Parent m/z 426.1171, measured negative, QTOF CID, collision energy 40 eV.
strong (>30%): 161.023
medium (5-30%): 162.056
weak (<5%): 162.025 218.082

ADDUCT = [M+HCOO]-
CANDIDATE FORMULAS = C19H18F3NO4 (+0.3 ppm), C10H21F2N3O10 (-1.6 ppm), C11H25F2N3O5S2 (-3.9 ppm), C10H23F3N5O3PS (-5.9 ppm); 123 CHNOPSFCl formulas within 10 ppm
FORMULA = C19H18F3NO4
PRECURSOR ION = C20H19F3NO6-
FRAGMENTS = 162.056 C9H8NO2-, 161.023 C7H4F3O-
GROUPS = lactam, alcohol, benzene ring, trifluoromethyl
SMILES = O=C1CCc2ccc(OCC(O)COc3ccccc3C(F)(F)F)cc2N1
NAME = 7-{2-hydroxy-3-[2-(trifluoromethyl)phenoxy]propoxy}-1,2,3,4-tetrahydroquinolin-2-one
